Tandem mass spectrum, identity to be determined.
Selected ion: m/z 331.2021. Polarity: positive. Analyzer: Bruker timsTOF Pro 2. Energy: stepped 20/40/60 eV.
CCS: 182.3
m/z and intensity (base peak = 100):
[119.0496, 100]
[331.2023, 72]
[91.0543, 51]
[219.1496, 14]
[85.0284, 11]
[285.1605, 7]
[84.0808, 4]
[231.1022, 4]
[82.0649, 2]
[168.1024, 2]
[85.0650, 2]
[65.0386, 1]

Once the [M+H]+ adduct is accounted for, M = 331.2021 - 1.0073 = 330.1948 Da.
With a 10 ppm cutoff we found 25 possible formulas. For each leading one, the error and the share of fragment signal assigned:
C19H26N2O3 +1.5 ppm, 100%
C13H27N6O2P +4.6 ppm, 98%
C12H23FN8O2 +6.1 ppm, 98%
C15H22N8O +9.6 ppm, 88%
Candidate C19H26N2O3 preferred (+1.5 ppm, RDBE 8); candidates such as C13H27N6O2P achieve the same coverage only with more heteroatom kinds.
What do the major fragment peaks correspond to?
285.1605 C17H21N2O2+, loss of ethanol (C2H6O)
219.1496 C13H19N2O+, loss of C6H8O2
119.0496 C8H7O+, loss of C11H20N2O2
91.0543 C7H7+, loss of C12H20N2O3
85.0284 C4H5O2+, loss of C15H22N2O
84.0808 C5H10N+, loss of C14H17NO3; tetrahydropyridinium (piperidine type)
The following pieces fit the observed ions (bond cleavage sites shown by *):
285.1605 *C1CC1C(=O)N1CCC(NC(=O)c2ccccc2C)CC1
219.1496 *N1CCC(NC(=O)c2ccccc2C)CC1
119.0496 *C(=O)c1ccccc1C
91.0543 *c1ccccc1C
Candidate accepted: CCOC1CC1C(=O)N1CCC(NC(=O)c2ccccc2C)CC1, C19H26N2O3.
